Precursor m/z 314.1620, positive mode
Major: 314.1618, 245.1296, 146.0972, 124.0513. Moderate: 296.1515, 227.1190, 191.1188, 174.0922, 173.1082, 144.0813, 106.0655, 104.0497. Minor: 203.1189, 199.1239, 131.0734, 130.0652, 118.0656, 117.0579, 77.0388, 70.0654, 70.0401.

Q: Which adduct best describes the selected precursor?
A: [M+H]+
Q: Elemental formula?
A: C16H19N5O2
Q: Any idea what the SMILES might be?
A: C1CCN(c2ccccc2)C(=O)C1NC(=O)CCn1cncn1
Q: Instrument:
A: Bruker timsTOF Pro 2
Q: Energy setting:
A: 20/40/60 eV combined
Q: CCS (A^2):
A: 165.8
